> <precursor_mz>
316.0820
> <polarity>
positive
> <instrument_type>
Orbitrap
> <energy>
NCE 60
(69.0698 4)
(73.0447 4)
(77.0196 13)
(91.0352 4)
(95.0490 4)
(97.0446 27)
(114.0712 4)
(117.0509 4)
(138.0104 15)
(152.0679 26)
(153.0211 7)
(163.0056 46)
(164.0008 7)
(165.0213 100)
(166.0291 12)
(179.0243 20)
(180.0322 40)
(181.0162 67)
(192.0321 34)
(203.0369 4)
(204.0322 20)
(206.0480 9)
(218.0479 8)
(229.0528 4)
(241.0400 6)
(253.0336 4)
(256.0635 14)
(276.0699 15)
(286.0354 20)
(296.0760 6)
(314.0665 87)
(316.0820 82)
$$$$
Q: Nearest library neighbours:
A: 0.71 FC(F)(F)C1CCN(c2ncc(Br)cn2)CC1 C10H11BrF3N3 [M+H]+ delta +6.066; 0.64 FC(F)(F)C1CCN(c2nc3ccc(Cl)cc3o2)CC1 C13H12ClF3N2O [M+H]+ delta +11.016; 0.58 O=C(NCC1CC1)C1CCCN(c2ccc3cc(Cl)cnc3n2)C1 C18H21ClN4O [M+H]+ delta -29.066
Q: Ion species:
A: [M+H]+
Q: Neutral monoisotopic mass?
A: 315.0750
Q: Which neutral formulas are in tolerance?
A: C8H15ClFN5O5 (+0.5 ppm), C14H13ClF3N3 (-0.9 ppm), C16H13NO6 (+1.4 ppm), C9H10F5N5O2 (-2.4 ppm); 27 CHNOPSFCl formulas within 5 ppm
Q: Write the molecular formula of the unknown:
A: C14H13ClF3N3
Q: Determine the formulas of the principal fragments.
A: 286.0354 C12H8ClF3N3+; 192.0321 C9H7ClN3+; 180.0322 C8H7ClN3+; 179.0243 C8H6ClN3+; 165.0213 C8H6ClN2+; 163.0056 C8H4ClN2+; 152.0679 C6H9F3N+; 97.0446 C6H6F+
Q: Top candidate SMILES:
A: FC(F)(F)C1CCN(c2cnc3cc(Cl)ccc3n2)CC1
